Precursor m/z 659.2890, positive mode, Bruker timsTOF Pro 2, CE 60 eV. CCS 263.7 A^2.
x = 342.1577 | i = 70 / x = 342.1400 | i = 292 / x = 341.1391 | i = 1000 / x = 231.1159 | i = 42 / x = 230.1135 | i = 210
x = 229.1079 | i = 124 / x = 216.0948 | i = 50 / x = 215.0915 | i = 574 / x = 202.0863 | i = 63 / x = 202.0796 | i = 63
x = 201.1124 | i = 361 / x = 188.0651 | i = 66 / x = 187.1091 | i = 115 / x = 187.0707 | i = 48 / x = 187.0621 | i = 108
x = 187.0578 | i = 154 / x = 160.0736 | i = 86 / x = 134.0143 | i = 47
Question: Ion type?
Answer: [2M+Na]+
Question: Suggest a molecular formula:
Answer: C16H19FN4O2
Question: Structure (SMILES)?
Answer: CCC(Oc1ccccc1F)C(=O)Nc1nnc2n1CCCC2
